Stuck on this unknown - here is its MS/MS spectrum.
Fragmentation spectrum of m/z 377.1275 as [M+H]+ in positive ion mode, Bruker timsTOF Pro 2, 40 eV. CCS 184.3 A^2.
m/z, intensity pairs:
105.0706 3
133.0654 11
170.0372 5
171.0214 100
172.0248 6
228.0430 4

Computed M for [M+H]+: 377.1275 - 1.0073 = 376.1202
A 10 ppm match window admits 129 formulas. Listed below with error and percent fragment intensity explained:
C20H17ClN6 -0.3 ppm, 100%
C17H20N4O4S -0.8 ppm, 100%
C11H19F3N4O7 -1.0 ppm, 100%
C25H16N2O2 -2.5 ppm, 100%
C19H21ClN2O4 +3.3 ppm, 100%
Fragments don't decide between C19H21ClN2O4 and C20H17ClN6 here. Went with C19H21ClN2O4 (+3.3 ppm, RDBE 10).
Given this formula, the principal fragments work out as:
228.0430 C10H11ClNO3+, loss of C9H11NO
171.0214 C8H8ClO2+, loss of C11H14N2O2
170.0372 C8H9ClNO+, loss of C11H13NO3
133.0654 C9H9O+, loss of C10H13ClN2O3
Likely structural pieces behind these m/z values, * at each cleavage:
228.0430 *Cc1cc(Cl)c(OCC(N)=O)c(OC)c1
170.0372 *NCc1cc(Cl)c(*)c(OC)c1
133.0654 *C1c2ccccc2CC1O
Identity: 2-[2-chloro-4-({[(1S,2R)-2-hydroxy-2,3-dihydro-1H-inden-1-yl]amino}methyl)-6-methoxyphenoxy]acetamide, C19H21ClN2O4, structure COc1cc(CNC2c3ccccc3CC2O)cc(Cl)c1OCC(N)=O.
